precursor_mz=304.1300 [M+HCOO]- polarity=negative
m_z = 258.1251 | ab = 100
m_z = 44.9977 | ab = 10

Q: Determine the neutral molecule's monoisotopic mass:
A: 259.1321
Q: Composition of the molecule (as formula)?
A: C14H17N3O2
Q: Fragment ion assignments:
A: 258.1251 C14H16N3O2-
Q: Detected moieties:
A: amide, benzene ring, pyrazole
Q: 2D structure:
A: Cc1[nH]nc2cc(NC(=O)C3CCOCC3)ccc12
Q: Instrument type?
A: Orbitrap ID-X
Q: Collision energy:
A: NCE 15
